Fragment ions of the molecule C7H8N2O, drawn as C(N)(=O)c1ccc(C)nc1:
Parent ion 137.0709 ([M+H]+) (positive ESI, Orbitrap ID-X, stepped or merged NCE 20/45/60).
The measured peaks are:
- 53.0383 | 7;
- 86.0032 | 6 C6N+;
- 92.0491 | 7 C6H6N+;
- 94.0647 | 37 C6H8N+;
- 96.0440 | 9;
- 110.0596 | 21;
- 137.0706 | 100 C7H9N2O+
